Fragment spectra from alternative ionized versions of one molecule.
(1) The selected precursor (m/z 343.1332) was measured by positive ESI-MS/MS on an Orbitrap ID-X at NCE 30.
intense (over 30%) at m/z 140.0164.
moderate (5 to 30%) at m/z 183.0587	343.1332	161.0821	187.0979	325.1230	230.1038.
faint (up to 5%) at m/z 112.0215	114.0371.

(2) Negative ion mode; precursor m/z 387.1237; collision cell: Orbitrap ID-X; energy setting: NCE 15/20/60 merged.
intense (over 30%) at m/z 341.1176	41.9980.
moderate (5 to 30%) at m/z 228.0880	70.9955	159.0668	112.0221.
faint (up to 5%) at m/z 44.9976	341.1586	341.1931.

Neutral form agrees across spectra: 342.1259 from 343.1332 as [M+H]+; 342.1255 from 387.1237 as [M+HCOO]-.
1. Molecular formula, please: C16H18N6OS
2. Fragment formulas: from the [M+H]+ precursor, 325.1230 C16H17N6S+; 187.0979 C10H11N4+; 183.0587 C8H11N2OS+; 161.0821 C8H9N4+; 140.0164 C6H6NOS+
3. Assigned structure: Cc1nc(C)c(C(=O)NCCNc2cc(-n3cccc3)ncn2)s1
